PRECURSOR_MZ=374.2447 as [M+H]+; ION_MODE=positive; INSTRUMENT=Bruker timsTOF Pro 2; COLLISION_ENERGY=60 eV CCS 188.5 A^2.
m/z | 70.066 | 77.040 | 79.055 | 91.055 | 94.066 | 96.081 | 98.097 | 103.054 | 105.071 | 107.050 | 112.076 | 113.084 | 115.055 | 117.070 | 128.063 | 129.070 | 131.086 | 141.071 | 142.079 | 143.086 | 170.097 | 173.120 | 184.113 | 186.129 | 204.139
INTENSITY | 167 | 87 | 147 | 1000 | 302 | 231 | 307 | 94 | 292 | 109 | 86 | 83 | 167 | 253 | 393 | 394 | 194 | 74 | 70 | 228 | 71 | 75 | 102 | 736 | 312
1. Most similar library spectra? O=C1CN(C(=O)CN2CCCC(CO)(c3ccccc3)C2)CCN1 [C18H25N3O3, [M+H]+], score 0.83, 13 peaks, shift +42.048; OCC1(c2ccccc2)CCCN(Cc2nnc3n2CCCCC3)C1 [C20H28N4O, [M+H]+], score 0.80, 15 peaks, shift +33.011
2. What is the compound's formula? C21H31N3O3
3. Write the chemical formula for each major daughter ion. 186.129 C13H16N+; 129.070 C10H9+; 91.055 C7H7+
4. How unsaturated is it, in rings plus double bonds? 8
5. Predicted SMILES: CNC(=O)C1CCN(C(=O)CN2CCCC(CO)(c3ccccc3)C2)CC1
